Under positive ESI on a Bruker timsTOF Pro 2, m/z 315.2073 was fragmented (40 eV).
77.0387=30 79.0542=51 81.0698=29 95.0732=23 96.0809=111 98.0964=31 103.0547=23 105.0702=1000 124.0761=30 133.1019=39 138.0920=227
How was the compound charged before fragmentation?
[M+H]+
What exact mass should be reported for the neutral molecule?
314.1994
Which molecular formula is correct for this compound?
C19H26N2O2
Identify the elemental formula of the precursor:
C19H27N2O2+
Annotated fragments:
138.0920 C8H12NO+; 133.1019 C10H13+; 105.0702 C8H9+; 96.0809 C6H10N+; 79.0542 C6H7+
Hydrogen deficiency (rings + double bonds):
8
Resolved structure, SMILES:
CCC(C(=O)NC(C)Cc1ccccc1C)c1c(C)noc1C
